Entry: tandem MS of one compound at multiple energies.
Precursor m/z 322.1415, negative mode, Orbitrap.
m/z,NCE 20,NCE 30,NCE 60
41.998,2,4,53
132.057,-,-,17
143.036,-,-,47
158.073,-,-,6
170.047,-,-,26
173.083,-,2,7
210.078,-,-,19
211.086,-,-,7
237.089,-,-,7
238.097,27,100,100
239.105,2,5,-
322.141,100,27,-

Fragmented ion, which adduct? [M-H]-. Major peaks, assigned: 210.078 C11H8N5-; 143.036 C7H3N4-; 132.057 C7H6N3-; 41.998 CNO-. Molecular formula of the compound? C16H17N7O. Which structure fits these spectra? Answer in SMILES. O=C1NCCC1n1cc(Nc2nccn3nc(C4CC4)cc23)cn1.
